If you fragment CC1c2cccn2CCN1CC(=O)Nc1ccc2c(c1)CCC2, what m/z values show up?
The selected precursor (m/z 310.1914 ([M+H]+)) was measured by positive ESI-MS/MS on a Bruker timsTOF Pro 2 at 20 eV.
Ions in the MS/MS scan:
abundant (30-100%): 149.1076. less abundant (5-30%): 310.1913, 120.0811, 172.0760, 177.1026. low abundance (0-5%): 135.0923, 134.0943, 253.1698.
CCS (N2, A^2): 179.2
